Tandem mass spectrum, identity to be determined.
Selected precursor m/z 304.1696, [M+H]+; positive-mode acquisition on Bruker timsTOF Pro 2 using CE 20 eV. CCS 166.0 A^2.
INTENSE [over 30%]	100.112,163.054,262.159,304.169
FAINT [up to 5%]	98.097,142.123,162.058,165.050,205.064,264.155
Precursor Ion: C13H26N3O3S+
Formula: C13H25N3O3S
Rdbe: 3
Groups: amide, sulfonamide, piperidine
Smiles: CC(=O)N1CCCN(S(=O)(=O)N2CCCC(C)C2)CC1
